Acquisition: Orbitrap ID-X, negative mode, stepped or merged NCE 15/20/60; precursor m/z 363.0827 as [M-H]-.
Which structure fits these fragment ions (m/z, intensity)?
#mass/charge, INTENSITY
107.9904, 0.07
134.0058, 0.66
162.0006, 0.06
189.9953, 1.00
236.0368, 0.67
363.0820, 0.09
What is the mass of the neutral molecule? 364.0915. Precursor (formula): C17H19N2O3S2-. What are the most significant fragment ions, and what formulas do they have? 189.9953 C9H4NO2S-, 162.0006 C8H4NOS-, 134.0058 C7H4NS-. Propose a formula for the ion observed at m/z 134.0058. C7H4NS-. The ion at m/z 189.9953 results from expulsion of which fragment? C8H15NOS. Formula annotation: C17H20N2O3S2. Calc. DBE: 9. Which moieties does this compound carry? ester; furan; thiophene. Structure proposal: CCOC(=O)c1c(-c2ccco2)csc1NC(=S)NC1CCCC1.
